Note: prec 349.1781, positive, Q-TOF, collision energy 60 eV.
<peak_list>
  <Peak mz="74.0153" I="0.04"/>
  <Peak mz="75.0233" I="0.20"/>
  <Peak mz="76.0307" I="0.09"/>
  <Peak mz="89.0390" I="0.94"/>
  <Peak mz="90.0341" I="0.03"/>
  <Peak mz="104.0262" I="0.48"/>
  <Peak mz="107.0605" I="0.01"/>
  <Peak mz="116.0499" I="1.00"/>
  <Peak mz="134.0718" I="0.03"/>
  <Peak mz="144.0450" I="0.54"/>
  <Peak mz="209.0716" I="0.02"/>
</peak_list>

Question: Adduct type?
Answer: [M+H]+
Question: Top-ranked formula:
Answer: C19H20N6O
Question: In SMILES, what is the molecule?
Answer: CN(C(=O)c1ccc(-n2ccnn2)cc1)c1cccnc1N1CCCC1
Question: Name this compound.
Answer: N-methyl-N-[2-(pyrrolidin-1-yl)pyridin-3-yl]-4-(1H-1,2,3-triazol-1-yl)benzamide
